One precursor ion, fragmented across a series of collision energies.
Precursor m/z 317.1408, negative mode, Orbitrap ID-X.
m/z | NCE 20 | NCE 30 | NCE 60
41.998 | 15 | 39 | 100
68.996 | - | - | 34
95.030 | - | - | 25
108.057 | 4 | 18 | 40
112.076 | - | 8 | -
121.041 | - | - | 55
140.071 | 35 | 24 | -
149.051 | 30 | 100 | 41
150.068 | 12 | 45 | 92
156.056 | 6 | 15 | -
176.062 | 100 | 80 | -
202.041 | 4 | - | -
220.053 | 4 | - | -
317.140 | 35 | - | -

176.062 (C9H7FN3-) dominates at low energy and 41.998 (CNO-) at high energy.
Adduct: [M-H]-
Write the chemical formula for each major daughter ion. 176.062 C9H7FN3-; 156.056 C9H6N3-; 150.068 C7H8N3O-; 140.071 C7H10NO2-; 95.030 C6H4F-; 41.998 CNO-
Based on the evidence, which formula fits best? C16H19FN4O2
Elucidated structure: O=C(Nc1cnn(-c2ccccc2F)c1)NC1CCC(O)CC1
